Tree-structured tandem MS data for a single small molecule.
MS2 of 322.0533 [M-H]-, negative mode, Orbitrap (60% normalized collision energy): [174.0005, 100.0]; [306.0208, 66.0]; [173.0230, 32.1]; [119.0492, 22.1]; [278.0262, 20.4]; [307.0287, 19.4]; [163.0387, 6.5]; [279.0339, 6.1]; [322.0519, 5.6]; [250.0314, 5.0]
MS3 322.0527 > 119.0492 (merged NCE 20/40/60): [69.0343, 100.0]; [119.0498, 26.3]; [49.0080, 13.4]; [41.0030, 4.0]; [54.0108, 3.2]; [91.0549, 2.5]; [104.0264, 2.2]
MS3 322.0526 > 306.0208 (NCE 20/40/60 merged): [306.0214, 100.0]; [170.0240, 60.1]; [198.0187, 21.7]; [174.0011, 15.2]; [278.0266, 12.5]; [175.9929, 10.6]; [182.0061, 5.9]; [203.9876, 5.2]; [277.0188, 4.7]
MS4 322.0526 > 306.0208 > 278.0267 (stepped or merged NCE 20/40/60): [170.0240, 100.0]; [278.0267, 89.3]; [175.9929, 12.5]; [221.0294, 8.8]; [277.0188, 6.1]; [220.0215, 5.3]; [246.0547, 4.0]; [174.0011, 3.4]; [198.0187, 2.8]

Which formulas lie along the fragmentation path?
C18H12NO3S- -(CH4)-> C17H8NO3S- -(CO)-> C16H8NO2S-
Question: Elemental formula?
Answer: C18H13NO3S
Question: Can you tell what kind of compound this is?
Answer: 1-benzopyrans
Question: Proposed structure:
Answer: CCc1cc2c(=O)c(-c3nc4ccccc4s3)coc2cc1O
